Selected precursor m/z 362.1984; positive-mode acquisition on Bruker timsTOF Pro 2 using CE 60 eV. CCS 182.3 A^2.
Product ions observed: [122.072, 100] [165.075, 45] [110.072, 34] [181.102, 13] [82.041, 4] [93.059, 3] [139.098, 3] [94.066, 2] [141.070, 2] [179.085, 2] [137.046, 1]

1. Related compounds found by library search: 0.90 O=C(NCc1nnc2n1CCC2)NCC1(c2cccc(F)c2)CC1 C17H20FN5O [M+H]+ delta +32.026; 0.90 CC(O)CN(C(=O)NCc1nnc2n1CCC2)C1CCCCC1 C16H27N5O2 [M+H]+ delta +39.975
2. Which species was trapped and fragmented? [M+H]+
3. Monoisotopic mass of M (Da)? 361.1903
4. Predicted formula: C21H23N5O
5. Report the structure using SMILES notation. Cc1cccc(-c2cccc(CNC(=O)NCc3nnc4n3CCC4)c2)c1
